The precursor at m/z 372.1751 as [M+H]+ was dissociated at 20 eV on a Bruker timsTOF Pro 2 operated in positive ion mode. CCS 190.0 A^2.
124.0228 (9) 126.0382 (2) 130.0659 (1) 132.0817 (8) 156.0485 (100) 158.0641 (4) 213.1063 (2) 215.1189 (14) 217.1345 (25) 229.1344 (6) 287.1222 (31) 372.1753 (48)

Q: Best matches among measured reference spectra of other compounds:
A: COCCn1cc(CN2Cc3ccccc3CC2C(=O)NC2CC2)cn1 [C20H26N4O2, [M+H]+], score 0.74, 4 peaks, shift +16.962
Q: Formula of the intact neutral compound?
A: C20H25N3O2S
Q: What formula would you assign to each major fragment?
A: 287.1222 C16H19N2OS+; 229.1344 C14H17N2O+; 217.1345 C13H17N2O+; 215.1189 C13H15N2O+; 158.0641 C7H12NOS+; 156.0485 C7H10NOS+; 132.0817 C9H10N+; 124.0228 C6H6NS+
Q: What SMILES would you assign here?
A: COCCc1ncc(CN2Cc3ccccc3CC2C(=O)NC2CC2)s1
